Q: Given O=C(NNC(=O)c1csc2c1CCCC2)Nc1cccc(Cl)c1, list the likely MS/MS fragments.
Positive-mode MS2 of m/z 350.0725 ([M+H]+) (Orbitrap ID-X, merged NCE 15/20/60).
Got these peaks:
165.037,100 = C9H9OS+
197.074,37 = C9H13N2OS+
137.042,20 = C8H9S+
139.057,10 = C8H11S+
223.054,10 = C10H11N2O2S+
97.010,8 = C5H5S+
122.060,8 = C7H8NO+
